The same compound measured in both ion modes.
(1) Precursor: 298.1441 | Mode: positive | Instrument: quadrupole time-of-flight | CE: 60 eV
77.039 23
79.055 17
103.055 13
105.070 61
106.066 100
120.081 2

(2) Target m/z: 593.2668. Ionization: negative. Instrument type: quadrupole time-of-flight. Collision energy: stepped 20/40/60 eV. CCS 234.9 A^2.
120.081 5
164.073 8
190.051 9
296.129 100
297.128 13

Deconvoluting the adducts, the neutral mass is 297.1368 from 298.1441 as [M+H]+; 297.1370 from 593.2668 as [2M-H]-.
Formula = C18H19NO3
Fragments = from the [2M-H]- precursor, 296.129 C18H18NO3-; 190.051 C10H8NO3-; 164.073 C9H10NO2-; 120.081 C8H10N-
Smiles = Cc1ccc(CC(=O)Nc2ccc(CCC(=O)O)cc2)cc1
Name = 3-{4-[2-(4-methylphenyl)acetamido]phenyl}propanoic acid
